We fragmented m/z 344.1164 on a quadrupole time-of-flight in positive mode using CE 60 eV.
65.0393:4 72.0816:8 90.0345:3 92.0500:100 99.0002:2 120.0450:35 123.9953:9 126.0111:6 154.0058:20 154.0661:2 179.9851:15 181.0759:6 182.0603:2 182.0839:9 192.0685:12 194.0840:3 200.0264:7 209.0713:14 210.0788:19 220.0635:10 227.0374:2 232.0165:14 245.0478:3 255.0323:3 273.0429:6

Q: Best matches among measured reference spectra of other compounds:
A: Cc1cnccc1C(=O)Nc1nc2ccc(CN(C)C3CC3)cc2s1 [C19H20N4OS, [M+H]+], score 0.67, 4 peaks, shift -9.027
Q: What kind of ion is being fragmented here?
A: [M+H]+
Q: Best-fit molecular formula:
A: C18H18ClN3O2
Q: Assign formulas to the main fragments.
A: 154.0058 C7H5ClNO+; 120.0450 C7H6NO+; 92.0500 C6H6N+
Q: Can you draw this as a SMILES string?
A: Cc1ncccc1C(=O)Nc1cc(Cl)ccc1C(=O)N1CCCC1
